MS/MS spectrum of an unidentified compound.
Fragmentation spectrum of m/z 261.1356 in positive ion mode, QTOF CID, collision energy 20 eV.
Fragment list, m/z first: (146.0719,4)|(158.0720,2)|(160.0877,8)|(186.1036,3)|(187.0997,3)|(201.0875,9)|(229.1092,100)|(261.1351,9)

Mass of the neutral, [M+H]+ basis: 261.1356 - 1.0073 = 260.1283 Da
Tolerance 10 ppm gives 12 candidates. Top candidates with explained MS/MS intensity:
C10H17FN4O3 -0.6 ppm, 93%
C11H21N2O3P -2.5 ppm, 93%
C13H16N4O2 +3.8 ppm, 100%
Preferred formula C13H16N4O2 -- +3.8 ppm, RDBE 8, strongest fragment support.
Fragment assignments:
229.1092 C12H13N4O+, loss of methanol (CH4O)
187.0997 C10H11N4+, loss of C3H6O2 (methyl acetate or propionic acid)
186.1036 C11H12N3+, loss of C2H5NO2
160.0877 C9H10N3+, loss of C4H7NO2
146.0719 C8H8N3+, loss of C5H9NO2
Structure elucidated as COC(=O)N1CCCN(c2ncccc2C#N)CC1; its formula is C13H16N4O2.
